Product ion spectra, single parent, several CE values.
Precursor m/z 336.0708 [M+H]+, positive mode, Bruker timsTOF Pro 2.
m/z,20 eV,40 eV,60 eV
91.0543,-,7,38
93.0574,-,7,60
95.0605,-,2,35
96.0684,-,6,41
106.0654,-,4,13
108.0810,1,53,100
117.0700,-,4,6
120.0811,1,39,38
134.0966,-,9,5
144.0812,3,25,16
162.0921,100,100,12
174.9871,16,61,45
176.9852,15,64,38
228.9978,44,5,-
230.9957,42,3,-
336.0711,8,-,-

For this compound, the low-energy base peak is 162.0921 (C10H12NO+) and the high-energy base peak is 108.0810 (C7H10N+).
Assign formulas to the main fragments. 228.9978 C8H10BrN2O+; 174.9871 C5H8BrN2+; 162.0921 C10H12NO+; 144.0812 C10H10N+; 120.0811 C8H10N+; 108.0810 C7H10N+; 106.0654 C7H8N+; 96.0684 C5H8N2+
Composition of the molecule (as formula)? C15H18BrN3O
Please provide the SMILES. Cc1ccc(NC(=O)CCn2nc(C)c(Br)c2C)cc1
